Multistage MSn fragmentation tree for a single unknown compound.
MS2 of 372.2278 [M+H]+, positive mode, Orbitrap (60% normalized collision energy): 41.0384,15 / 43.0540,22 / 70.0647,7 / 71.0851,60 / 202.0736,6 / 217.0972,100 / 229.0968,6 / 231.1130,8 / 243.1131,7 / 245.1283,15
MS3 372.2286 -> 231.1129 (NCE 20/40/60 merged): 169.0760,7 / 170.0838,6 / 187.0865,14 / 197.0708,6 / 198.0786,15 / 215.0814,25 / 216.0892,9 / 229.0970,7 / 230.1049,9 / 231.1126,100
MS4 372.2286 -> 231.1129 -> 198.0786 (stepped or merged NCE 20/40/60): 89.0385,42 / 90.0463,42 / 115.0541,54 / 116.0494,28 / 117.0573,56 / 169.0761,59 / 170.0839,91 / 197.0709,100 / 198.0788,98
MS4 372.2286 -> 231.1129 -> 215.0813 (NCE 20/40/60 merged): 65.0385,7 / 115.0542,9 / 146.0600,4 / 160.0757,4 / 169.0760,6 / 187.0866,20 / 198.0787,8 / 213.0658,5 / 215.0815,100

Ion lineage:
C21H30N3O3+ -(C8H15NO)-> C13H15N2O2+ -(CH5O)-> C12H10N2O+
C21H30N3O3+ -(C8H15NO)-> C13H15N2O2+ -(CH4)-> C12H11N2O2+
formula: C21H29N3O3
smiles: c1(OC)cc(-c2cc3n(n2)CCCN(C(=O)C(CC)CC)C3)ccc1OC
name: 1-[2-(3,4-DIMETHOXYPHENYL)-4H,5H,6H,7H,8H-PYRAZOLO[1,5-A][1,4]DIAZEPIN-5-YL]-2-ETHYLBUTAN-1-ONE
